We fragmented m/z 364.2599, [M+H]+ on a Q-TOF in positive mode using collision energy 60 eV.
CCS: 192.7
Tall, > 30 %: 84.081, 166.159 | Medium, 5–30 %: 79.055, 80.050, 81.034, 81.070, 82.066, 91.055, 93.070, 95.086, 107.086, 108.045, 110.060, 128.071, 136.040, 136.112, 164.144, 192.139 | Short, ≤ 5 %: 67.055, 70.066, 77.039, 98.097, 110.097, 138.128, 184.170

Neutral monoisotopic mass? 363.2522
Which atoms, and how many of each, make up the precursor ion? C20H34N3O3+
Identify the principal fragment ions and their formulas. 166.159 C11H20N+; 84.081 C5H10N+; 81.070 C6H9+
Composition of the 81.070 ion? C6H9+
The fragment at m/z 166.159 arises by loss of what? C9H14N2O3
Which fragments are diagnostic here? 84.081 = tetrahydropyridinium (piperidine type)
MolecularFormula: C20H33N3O3
What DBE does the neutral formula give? 6
Which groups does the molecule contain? alcohol; tertiary amine; urea; piperidine; furan
Predicted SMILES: c1ccc(C(CNC(=O)N2CCCCC2C2CCCCC2O)N(C)C)o1
